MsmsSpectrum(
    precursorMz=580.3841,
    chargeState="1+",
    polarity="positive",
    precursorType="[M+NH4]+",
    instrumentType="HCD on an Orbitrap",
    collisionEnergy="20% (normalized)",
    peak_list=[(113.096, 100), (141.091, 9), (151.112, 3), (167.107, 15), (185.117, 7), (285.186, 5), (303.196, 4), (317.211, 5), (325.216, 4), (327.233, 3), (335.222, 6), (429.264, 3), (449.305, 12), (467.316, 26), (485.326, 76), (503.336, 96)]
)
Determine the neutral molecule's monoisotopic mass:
562.3506
For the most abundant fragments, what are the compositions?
503.336 C30H47O6+; 485.326 C30H45O5+; 467.316 C30H43O4+; 167.107 C10H15O2+; 113.096 C7H13O+
Which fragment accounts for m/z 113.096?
C7H13O+
What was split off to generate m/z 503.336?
C2H7NO2
Formula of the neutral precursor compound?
C32H50O8
What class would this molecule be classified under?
Cucurbitacins
Detected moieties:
ester, ketone, alcohol, steroid-type tetracycle
State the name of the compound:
Cucurbitacin IIa
Annotation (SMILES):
CC(=O)OC(C)(C)CCC(=O)C(C)(O)C1C(O)CC2(C)C3CC=C4C(CC(O)C(O)C4(C)C)C3(C)C(=O)CC12C
Known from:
Hemsleya pengxianensis, Hemsleya graciliflora, Hemsleya chinensis
